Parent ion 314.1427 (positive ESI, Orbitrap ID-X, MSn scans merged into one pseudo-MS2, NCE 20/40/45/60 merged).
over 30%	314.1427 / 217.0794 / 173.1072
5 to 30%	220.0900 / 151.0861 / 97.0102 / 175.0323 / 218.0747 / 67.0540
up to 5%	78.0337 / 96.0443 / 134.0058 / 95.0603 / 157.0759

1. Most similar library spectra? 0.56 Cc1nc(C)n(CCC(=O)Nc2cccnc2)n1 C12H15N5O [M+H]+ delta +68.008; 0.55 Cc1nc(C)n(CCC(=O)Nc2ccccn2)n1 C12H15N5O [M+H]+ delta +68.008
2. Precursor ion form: [M+H]+
3. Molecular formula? C16H19N5S
4. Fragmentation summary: 217.0794 C12H13N2S+, 175.0323 C9H7N2S+, 67.0540 C5H7+
5. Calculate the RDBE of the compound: 10
6. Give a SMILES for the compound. Cc1cc(N)n(-c2nc(C)nc3sc4c(c23)CCC(C)C4)n1
